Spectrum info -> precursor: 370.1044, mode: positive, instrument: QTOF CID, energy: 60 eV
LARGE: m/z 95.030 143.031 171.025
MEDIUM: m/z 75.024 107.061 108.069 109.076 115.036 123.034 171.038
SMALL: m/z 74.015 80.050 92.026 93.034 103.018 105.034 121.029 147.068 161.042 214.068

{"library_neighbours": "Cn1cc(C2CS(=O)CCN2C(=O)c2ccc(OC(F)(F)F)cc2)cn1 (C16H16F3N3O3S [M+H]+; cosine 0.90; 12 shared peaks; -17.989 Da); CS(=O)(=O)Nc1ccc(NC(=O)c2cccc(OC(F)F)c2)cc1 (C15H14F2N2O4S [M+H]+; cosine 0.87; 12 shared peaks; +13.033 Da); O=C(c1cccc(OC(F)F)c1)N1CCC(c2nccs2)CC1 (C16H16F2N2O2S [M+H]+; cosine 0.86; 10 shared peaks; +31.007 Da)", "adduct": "[M+H]+", "formula": "C16H17F2N3O3S", "fragments": "171.025 C8H5F2O2+, 143.031 C7H5F2O+, 95.030 C6H4F+", "rdbe": "9", "smiles": "Cn1cc(C2CS(=O)CCN2C(=O)c2cccc(OC(F)F)c2)cn1", "name": "4-[3-(difluoromethoxy)benzoyl]-3-(1-methyl-1H-pyrazol-4-yl)-1lambda4-thiomorpholin-1-one"}
